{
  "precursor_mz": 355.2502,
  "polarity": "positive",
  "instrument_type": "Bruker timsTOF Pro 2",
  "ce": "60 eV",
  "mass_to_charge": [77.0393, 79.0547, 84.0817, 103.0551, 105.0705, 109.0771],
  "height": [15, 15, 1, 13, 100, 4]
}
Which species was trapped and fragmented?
[M+H]+
Chemical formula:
C21H30N4O
Propose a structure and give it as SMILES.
Cc1ccc(Cn2nc(C)c(CCC(=O)N3CCC(CN)C3)c2C)cc1
Compound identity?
1-[3-(aminomethyl)pyrrolidin-1-yl]-3-{3,5-dimethyl-1-[(4-methylphenyl)methyl]-1H-pyrazol-4-yl}propan-1-one
